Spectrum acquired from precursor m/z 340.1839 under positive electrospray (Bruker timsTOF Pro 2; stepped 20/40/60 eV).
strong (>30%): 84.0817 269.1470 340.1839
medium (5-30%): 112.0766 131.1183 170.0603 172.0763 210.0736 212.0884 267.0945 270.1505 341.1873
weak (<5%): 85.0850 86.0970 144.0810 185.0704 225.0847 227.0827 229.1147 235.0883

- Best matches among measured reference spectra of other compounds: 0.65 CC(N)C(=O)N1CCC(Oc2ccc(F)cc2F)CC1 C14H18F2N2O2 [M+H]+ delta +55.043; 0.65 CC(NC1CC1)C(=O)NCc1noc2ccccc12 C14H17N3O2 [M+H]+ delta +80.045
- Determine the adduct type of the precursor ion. [M+H]+
- Proposed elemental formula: C17H23F2N3O2
- What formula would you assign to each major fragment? 210.0736 C11H10F2NO+, 112.0766 C6H10NO+, 84.0817 C5H10N+
- Candidate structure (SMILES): c1(OC(F)F)ccccc1N1CCC(NC(=O)CN(C)C2CC2)C1
